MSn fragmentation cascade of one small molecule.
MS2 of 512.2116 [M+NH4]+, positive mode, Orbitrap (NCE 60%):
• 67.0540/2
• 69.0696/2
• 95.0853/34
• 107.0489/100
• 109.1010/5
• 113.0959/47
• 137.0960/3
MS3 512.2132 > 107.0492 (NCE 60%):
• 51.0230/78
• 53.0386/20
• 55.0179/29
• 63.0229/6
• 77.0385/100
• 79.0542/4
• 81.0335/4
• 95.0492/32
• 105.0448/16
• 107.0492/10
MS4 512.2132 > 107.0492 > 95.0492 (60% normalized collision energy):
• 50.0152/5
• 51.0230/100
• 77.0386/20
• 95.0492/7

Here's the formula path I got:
C24H34NO11+ -(C17H27NO10)-> C7H7O+ -(C)-> C6H7O+
Formula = C24H30O11
Class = Carbohydrates and carbohydrate conjugates
Name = challenge-204
Smiles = CC(O)C(O)(Cc1ccc(O)cc1)C(=O)OCc1ccc(OC2OC(CO)C(O)C(O)C2O)cc1
